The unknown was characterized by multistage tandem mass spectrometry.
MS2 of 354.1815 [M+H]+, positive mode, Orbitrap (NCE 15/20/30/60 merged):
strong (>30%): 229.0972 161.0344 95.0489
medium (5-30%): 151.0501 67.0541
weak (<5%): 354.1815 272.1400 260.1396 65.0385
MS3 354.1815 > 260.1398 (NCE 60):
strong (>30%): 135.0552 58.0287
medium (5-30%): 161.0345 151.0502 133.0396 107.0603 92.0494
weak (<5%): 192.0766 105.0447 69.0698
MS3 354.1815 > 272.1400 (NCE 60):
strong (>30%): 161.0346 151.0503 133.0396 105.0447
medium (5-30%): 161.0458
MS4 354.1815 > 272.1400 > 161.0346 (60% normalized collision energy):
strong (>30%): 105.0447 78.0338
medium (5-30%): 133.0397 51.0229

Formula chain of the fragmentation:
C20H24N3O3+ -(C6H6O)-> C14H18N3O2+
C20H24N3O3+ -(C5H6O)-> C15H18N3O2+ -(C7H13N)-> C8H5N2O2+
formula	C20H23N3O3
smiles	Cc1ccoc1CN(C)C(=O)c1ccc2c(c1)[nH]c(=O)n2C1CCCC1
